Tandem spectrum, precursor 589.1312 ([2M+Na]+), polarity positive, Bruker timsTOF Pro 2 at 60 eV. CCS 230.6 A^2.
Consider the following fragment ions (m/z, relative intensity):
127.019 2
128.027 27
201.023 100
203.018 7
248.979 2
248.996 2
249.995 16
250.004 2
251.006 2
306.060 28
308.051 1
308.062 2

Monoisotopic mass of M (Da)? 283.0701. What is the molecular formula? C13H17NO2S2. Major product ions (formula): 306.060 C13H17NNaO2S2+; 128.027 C4H9NaOS+. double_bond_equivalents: 6. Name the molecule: 4-[(butane-1-sulfinyl)methyl]-5-methyl-2-(thiophen-3-yl)-1,3-oxazole. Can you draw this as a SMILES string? CCCCS(=O)Cc1nc(-c2ccsc2)oc1C.
